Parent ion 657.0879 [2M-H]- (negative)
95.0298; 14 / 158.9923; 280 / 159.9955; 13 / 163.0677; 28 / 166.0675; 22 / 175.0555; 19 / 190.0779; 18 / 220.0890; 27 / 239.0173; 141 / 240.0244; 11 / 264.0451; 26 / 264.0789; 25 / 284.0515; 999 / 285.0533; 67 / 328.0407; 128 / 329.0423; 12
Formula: C12H12FN3O5S
Smiles: n1cc(NS(=O)(=O)c2ccc(C(=O)O)c(F)c2)cn1CCO
Instrument: Bruker timsTOF Pro 2
Collision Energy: 60 eV
Ccs: 226.9
